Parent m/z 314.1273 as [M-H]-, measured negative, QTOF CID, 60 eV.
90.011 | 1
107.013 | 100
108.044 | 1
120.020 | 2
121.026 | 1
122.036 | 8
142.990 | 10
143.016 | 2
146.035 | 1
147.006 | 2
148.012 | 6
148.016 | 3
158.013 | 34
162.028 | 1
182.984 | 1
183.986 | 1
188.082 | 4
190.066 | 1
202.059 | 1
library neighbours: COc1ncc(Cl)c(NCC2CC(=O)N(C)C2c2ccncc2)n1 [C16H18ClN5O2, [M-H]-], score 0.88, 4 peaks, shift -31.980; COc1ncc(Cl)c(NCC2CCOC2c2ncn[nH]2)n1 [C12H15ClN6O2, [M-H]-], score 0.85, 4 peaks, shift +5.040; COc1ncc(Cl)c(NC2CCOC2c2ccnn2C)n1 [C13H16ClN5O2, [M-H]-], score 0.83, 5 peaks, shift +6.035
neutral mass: 315.1350
candidate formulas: C14H22ClN3O3 (-1.2 ppm), C13H14FN9 (-3.3 ppm), C15H17N5O3 (+4.6 ppm), C11H23ClFN3O4 (-4.9 ppm); 37 CHNOPSFCl formulas within 10 ppm
formula: C14H22ClN3O3
smiles: CCOC1CC(O)(CNc2nc(OC)ncc2Cl)C1(C)C
name: 1-{[(5-chloro-2-methoxypyrimidin-4-yl)amino]methyl}-3-ethoxy-2,2-dimethylcyclobutan-1-ol
